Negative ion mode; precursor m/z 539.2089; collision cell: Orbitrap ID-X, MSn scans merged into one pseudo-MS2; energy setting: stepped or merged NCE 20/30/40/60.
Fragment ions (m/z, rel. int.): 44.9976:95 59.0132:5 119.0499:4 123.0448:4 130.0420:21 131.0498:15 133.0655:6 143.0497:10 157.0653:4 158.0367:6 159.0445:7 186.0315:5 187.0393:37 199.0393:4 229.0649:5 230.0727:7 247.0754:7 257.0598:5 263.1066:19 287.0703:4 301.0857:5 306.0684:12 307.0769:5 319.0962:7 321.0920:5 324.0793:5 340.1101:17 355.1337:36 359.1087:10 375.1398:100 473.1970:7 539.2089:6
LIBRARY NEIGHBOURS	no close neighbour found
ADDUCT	[M+HCOO]-
NEUTRAL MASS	494.2116
FORMULA	C26H32F2O7
DIAGNOSTIC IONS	59.0132 = acetate or sugar cross-ring ion
SMILES	CC(=O)OCC(=O)C12OC(C)(C)OC1CC1C3CC(F)C4=CC(=O)C=CC4(C)C3(F)C(O)CC12C
NAME	fluocinonide
